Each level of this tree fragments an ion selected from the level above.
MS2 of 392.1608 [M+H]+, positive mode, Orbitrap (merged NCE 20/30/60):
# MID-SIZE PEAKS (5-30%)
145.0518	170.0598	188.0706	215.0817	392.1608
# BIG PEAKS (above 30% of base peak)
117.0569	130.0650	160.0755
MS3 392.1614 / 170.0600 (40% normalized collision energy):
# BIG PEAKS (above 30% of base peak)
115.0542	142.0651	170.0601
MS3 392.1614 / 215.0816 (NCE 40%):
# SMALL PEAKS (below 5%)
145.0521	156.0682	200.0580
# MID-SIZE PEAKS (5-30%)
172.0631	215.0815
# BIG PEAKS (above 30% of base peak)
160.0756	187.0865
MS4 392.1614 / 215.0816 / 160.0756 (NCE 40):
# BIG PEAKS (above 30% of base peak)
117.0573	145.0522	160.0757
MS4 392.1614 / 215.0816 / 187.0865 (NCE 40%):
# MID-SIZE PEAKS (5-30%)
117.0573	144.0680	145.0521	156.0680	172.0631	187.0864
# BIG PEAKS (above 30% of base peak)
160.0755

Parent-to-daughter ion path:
C22H22N3O4+, minus C11H14N2O3 gives C11H8NO+
C22H22N3O4+, minus C10H11NO2 gives C12H11N2O2+, minus C2HNO gives C10H10NO+
C22H22N3O4+, minus C10H11NO2 gives C12H11N2O2+, minus CO gives C11H11N2O+
Formula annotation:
C22H21N3O4
Chemical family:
Organic acids and derivatives > Carboxylic acids and derivatives
Compound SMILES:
COc1ccc2c(ccn2CC(=O)NC(Cc2c[nH]c3ccccc23)C(=O)O)c1
